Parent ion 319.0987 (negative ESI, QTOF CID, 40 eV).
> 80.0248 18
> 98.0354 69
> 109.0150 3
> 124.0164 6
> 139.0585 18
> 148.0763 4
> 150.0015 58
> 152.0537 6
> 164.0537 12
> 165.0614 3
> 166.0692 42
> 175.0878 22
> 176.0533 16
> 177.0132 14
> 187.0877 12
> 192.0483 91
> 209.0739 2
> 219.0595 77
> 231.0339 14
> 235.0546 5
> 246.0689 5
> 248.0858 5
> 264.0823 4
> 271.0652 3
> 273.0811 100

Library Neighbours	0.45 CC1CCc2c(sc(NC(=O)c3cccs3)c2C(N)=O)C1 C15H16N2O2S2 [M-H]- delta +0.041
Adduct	[M-H]-
Neutral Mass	320.1055
Candidate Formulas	C13H16N6O2S (+1.3 ppm), C10H14F6N4O (-3.8 ppm), C18H18F2OS (+4.2 ppm), C15H17ClN4O2 (+6.2 ppm); 66 CHNOPSFCl formulas within 10 ppm
Formula	C13H16N6O2S
Fragments	219.0595 C11H11N2OS-; 192.0483 C10H10NOS-; 150.0015 C7H4NOS-
Smiles	N(C(=O)Cn1cnnn1)c1sc2c(c1C(N)=O)CCC(C)C2
Name	6-methyl-2-[2-(1H-1,2,3,4-tetrazol-1-yl)acetamido]-4,5,6,7-tetrahydro-1-benzothiophene-3-carboxamide
